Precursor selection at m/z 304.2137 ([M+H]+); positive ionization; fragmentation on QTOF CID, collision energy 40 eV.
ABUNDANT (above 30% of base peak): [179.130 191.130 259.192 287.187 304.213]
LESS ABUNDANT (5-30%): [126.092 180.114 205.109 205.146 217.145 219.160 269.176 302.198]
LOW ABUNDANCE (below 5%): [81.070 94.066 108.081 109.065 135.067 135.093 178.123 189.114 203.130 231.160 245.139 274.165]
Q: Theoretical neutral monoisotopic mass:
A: 303.2059
Q: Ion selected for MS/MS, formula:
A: C16H26N5O+
Q: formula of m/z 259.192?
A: C15H23N4+
Q: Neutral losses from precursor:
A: H3N (ammonia) to 287.187, CH3NO (formamide (or NH3 + CO)) to 259.192
Q: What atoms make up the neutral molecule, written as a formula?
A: C16H25N5O
Q: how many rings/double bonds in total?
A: 7
Q: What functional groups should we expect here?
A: amide; aniline nitrogen; piperidine; pyrimidine
Q: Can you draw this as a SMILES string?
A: CC1CCC(C(N)=O)CN1c1cc(N2CCCCC2)ncn1
